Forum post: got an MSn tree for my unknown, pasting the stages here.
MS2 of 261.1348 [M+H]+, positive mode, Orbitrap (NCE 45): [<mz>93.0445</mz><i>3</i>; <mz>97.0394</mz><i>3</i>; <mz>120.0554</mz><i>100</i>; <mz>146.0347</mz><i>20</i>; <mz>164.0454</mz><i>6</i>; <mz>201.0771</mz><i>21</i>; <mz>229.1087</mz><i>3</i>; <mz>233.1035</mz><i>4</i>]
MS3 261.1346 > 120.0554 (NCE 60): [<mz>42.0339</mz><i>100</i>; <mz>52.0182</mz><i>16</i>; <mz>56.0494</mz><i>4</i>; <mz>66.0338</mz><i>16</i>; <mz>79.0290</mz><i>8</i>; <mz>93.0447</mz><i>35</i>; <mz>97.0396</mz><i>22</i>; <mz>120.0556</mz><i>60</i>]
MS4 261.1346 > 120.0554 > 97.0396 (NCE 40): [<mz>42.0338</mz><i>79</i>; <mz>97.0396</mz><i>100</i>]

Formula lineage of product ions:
C13H17N4O2+ -(C7H11NO2)-> C6H6N3+
{"formula": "C13H16N4O2", "smiles": "c1ccnn2c(C(=O)NCC3(OC)CCC3)cnc12"}
